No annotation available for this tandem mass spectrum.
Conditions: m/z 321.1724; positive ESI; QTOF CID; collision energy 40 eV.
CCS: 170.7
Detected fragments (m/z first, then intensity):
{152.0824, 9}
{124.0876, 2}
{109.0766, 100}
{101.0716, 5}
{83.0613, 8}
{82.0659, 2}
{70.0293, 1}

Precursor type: [M+H]+. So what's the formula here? C16H21FN4O2. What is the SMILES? CC(CNC(=O)NC(C)c1cnn(C)c1)Oc1cccc(F)c1. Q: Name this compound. 1-[2-(3-fluorophenoxy)propyl]-3-[1-(1-methyl-1H-pyrazol-4-yl)ethyl]urea.
